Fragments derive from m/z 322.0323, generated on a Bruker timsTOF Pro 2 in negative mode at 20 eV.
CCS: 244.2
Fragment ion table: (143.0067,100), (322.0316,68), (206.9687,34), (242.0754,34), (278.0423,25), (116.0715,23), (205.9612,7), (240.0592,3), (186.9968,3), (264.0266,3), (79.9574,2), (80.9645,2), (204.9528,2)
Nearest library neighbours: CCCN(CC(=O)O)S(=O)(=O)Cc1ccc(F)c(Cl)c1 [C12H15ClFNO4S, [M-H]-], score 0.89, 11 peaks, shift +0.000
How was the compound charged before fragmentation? [M-H]-
Give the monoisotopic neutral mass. 323.0394
Possible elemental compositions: C12H15ClFNO4S (+0.4 ppm), C9H17F3NO2PS2 (+1.7 ppm), C8H13F3NO7P (+4.3 ppm), C10H12ClF2N5OS (-7.2 ppm), C9H13N3O8S (-8.5 ppm); 88 CHNOPSFCl formulas within 10 ppm
Proposed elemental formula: C12H15ClFNO4S
Best-matching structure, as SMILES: CCCN(CC(=O)O)S(=O)(=O)Cc1cc(F)ccc1Cl
